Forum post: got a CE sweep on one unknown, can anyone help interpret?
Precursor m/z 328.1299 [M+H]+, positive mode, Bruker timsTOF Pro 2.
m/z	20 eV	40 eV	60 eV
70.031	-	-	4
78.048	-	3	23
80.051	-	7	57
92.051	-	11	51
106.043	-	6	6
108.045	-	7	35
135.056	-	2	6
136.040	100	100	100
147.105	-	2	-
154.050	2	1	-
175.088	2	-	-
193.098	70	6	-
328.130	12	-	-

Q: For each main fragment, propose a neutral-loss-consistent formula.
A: 193.098 C10H13N2O2+, 136.040 C7H6NO2+, 108.045 C6H6NO+, 92.051 C6H6N+, 80.051 C5H6N+, 78.048 C6H6+
Q: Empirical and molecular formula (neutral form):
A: C17H17N3O4
Q: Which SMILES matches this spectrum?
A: C1CC1N(Cc1ccc([N+](=O)[O-])cc1)C(=O)c1c[nH]c(C)cc1=O
